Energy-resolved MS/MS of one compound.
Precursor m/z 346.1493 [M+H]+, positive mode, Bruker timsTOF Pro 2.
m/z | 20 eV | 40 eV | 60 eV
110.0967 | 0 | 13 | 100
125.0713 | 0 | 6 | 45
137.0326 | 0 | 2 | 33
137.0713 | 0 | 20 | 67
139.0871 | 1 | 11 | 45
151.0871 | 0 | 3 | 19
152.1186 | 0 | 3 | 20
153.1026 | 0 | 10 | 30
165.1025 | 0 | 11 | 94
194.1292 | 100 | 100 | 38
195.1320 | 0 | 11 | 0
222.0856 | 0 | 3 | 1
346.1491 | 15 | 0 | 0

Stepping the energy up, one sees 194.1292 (C10H16N3O+) lose its lead to 110.0967 (C7H12N+).
Assigned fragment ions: 194.1292 C10H16N3O+; 165.1025 C9H13N2O+; 153.1026 C8H13N2O+; 152.1186 C8H14N3+; 151.0871 C8H11N2O+; 139.0871 C7H11N2O+; 137.0713 C7H9N2O+; 137.0326 C4H4F3N2+
What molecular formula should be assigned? C14H18F3N5O2
Identify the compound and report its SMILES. Cc1nnc(C2CCCN(Cc3nc(CC(F)(F)F)no3)C2C)o1
